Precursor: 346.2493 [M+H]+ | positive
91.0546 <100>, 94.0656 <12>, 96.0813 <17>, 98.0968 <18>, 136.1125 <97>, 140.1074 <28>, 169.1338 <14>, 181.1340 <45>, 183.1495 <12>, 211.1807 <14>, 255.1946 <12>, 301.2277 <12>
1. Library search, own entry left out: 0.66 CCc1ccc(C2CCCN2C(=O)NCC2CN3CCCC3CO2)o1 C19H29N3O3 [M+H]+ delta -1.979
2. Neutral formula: C20H31N3O2
3. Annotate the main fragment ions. 181.1340 C10H17N2O+, 140.1074 C8H14NO+, 136.1125 C9H14N+, 98.0968 C6H12N+, 91.0546 C7H7+
4. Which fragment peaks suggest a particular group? 91.0546 = benzyl/tropylium
5. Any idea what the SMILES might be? CCC(C(N)=O)N1CCC2(CC1)CN(Cc1ccccc1)CC(C)O2
6. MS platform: Bruker timsTOF Pro 2
7. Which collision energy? 40 eV
8. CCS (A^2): 185.2
